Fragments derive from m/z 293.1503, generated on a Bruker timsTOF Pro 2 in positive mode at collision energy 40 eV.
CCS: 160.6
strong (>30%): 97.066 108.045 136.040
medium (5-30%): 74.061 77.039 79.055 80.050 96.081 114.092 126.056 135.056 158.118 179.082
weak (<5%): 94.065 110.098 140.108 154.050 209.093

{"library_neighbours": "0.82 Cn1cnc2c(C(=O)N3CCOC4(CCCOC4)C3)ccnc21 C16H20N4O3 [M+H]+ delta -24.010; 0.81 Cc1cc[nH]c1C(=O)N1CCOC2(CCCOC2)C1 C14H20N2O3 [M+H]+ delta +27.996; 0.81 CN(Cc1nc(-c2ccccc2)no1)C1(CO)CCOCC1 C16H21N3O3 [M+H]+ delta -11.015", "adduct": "[M+H]+", "formula": "C15H20N2O4", "precursor_ion": "C15H21N2O4+", "rdbe": "7", "smiles": "Cc1cnc(C(=O)N2CCOC3(CCCOC3)C2)c(O)c1", "name": "2-{1,8-dioxa-4-azaspiro[5.5]undecane-4-carbonyl}-5-methylpyridin-3-ol"}
